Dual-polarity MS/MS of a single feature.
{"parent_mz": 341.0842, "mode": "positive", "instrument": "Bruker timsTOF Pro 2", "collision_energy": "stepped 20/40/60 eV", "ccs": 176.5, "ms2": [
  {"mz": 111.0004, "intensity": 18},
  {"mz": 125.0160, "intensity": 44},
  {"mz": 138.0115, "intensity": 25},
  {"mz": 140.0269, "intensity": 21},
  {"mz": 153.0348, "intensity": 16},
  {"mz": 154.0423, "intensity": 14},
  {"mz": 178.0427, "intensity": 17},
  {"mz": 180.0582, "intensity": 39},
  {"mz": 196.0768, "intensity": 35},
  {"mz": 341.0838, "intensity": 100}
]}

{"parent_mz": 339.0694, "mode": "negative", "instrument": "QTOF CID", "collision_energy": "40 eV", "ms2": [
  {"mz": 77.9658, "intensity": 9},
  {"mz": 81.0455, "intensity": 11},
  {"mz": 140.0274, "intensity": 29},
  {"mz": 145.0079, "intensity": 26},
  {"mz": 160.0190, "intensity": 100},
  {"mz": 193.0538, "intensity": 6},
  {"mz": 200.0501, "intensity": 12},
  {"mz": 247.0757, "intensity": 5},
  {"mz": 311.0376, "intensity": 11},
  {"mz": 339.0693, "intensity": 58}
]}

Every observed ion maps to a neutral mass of 340.0769 from 341.0842 as [M+H]+, 340.0767 from 339.0694 as [M-H]-.
Which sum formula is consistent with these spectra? C14H17ClN4O2S
Major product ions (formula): from the [M+H]+ precursor, 180.0582 C8H10N3S+, 140.0269 C7H7ClN+, 138.0115 C5H4N3S+, 125.0160 C7H6Cl+, 111.0004 C6H4Cl+
Structure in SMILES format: Cn1nccc1S(=O)(=O)NC1CCN(c2ccc(Cl)cc2)C1
